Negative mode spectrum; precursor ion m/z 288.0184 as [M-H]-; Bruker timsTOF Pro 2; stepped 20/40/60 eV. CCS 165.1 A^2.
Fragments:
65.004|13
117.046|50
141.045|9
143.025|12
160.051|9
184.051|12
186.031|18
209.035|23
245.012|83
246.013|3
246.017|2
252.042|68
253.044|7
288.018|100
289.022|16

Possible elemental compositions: C13H8ClN3O3 (+0.9 ppm), C7H9ClN7O2P (+4.5 ppm), C8H17Cl2N3S2 (+5.5 ppm), C10H8FNO8 (+7.9 ppm); 48 CHNOPSFCl formulas within 10 ppm. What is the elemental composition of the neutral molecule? C13H8ClN3O3. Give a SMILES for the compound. O=C(Nc1cccc(-c2nnco2)c1)c1ccc(Cl)o1.
